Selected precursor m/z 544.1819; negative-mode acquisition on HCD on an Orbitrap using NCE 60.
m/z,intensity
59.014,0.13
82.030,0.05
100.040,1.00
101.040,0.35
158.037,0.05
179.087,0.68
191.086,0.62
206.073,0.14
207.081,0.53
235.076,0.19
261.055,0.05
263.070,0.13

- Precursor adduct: [M+HCOO]-
- Product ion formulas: 191.086 C15H11-, 179.087 C14H11-, 100.040 C4H6NO2-
- Which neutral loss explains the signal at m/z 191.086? C12H19NO11
- Which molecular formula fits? C26H29NO9
- SMILES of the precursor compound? COCC1OC(OC2OC(=O)C(C(O)c3ccccc3)=C2c2ccccc2)C(NC(C)=O)C(O)C1O
